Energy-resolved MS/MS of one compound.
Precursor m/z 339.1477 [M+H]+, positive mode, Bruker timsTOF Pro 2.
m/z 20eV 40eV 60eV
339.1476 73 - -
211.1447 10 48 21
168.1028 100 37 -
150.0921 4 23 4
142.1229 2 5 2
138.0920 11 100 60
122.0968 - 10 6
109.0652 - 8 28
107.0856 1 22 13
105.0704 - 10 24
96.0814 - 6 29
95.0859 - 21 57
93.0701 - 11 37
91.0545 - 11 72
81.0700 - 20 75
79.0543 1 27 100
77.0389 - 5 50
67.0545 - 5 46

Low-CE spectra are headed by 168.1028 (C9H14NO2+); high-CE spectra are headed by 79.0543 (C6H7+).
Determine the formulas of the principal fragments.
211.1447 C11H19N2O2+, 168.1028 C9H14NO2+, 150.0921 C9H12NO+, 138.0920 C8H12NO+, 122.0968 C8H12N+, 109.0652 C7H9O+, 107.0856 C8H11+, 105.0704 C8H9+
Write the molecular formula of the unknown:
C17H23ClN2O3
What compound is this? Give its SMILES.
O=C(NCCOc1ccc(Cl)cc1)N1CCC2(CCOCC2)C1
